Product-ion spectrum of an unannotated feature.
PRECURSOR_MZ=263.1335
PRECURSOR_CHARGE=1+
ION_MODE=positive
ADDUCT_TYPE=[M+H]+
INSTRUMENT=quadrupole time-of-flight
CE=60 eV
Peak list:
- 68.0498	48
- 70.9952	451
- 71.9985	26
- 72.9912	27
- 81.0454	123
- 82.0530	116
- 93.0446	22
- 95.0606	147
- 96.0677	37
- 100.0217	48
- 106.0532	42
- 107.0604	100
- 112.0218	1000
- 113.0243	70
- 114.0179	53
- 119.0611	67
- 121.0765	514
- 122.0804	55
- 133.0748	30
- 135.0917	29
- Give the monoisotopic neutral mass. 262.1252
- Calculated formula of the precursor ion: C13H19N4S+
- Can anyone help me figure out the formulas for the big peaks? 121.0765 C7H9N2+; 112.0218 C5H6NS+; 95.0606 C5H7N2+; 82.0530 C4H6N2+; 81.0454 C4H5N2+
- What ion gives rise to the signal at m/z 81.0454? C4H5N2+
- Which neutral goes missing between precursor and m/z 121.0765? C6H10N2S
- Which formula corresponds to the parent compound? C13H18N4S
- Note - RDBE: 7
- Which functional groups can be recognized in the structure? secondary amine; imidazole; thiazole
- Which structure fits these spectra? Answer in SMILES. Cc1ncc(CNCC2CCc3nccn3C2)s1
